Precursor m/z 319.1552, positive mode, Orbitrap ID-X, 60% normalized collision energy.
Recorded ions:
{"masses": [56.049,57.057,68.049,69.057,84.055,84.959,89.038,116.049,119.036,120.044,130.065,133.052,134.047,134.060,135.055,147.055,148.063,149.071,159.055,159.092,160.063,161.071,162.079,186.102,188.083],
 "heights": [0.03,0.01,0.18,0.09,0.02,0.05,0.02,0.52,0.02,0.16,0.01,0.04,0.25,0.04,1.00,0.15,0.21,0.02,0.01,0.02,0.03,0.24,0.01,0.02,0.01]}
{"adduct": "[M+H]+", "neutral_mass": "318.1481", "fragments": "161.071 C9H9N2O+, 148.063 C8H8N2O+, 147.055 C8H7N2O+, 135.055 C7H7N2O+, 134.047 C7H6N2O+, 120.044 C7H6NO+, 116.049 C8H6N+, 68.049 C4H6N+", "formula": "C19H18N4O", "groups": "tertiary amine, aniline nitrogen, nitrile, benzene ring, piperazine", "smiles": "N#Cc1cccc(CN2CCN(c3nc4ccccc4o3)CC2)c1"}
